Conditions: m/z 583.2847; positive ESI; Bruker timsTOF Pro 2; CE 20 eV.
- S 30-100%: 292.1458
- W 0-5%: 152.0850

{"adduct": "[2M+H]+", "formula": "C15H18FN3O2", "fragments": "292.1458 C15H19FN3O2+", "smiles": "c1cc(F)ccc1N(CC)Cc1cc(=O)n(C)c(=O)n1C"}
